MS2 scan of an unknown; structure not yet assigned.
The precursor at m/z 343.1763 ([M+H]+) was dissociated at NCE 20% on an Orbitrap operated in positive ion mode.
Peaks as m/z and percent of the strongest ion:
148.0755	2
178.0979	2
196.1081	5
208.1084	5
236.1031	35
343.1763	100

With [M+H]+ as the ion type, we get M = 343.1763 - 1.0073 = 342.1690.
At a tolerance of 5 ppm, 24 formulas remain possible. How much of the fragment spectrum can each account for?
C18H22N4O3 -0.5 ppm, 100%
C13H23ClN8O +2.0 ppm, 100%
C11H22N10OS -2.5 ppm, 100%
C12H23N8O2P +2.5 ppm, 100%
Result: C18H22N4O3 (-0.5 ppm, RDBE 10). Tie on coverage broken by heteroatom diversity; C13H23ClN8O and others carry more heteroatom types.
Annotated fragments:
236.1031 C11H14N3O3+, loss of C7H9N
208.1084 C10H14N3O2+, loss of C8H9NO
196.1081 C9H14N3O2+, loss of C9H9NO
The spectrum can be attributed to N-METHYL-2-[4-METHYL-2-(MORPHOLIN-4-YL)-6-OXO-1,6-DIHYDROPYRIMIDIN-1-YL]-N-PHENYLACETAMIDE, C18H22N4O3, Cc1cc(=O)n(CC(=O)N(C)c2ccccc2)c(N2CCOCC2)n1.
